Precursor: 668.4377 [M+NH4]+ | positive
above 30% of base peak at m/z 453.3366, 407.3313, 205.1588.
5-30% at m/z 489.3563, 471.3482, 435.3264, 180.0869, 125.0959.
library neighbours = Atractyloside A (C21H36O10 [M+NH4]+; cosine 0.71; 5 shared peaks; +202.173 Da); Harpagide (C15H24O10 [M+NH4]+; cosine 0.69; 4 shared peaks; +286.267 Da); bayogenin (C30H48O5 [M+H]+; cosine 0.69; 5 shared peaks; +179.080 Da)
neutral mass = 650.4030
formula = C36H58O10
fragments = 489.3563 C30H49O5+; 453.3366 C30H45O3+; 435.3264 C30H43O2+; 407.3313 C29H43O+; 205.1588 C14H21O+
class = Prenol lipids / Terpene glycosides
np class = Terpenoids / Triterpenoids
name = Arjunglucoside II
smiles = C1CC2(C(=O)OC3OC(CO)C(O)C(O)C3O)CCC(C)(C)CC2C2=CCC3C4(C)CC(O)C(O)C(C)(CO)C4CCC3(C)C12C
reported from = Combretum quadrangulare, Terminalia engleri and others
instrument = Orbitrap ID-X
collision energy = NCE 15
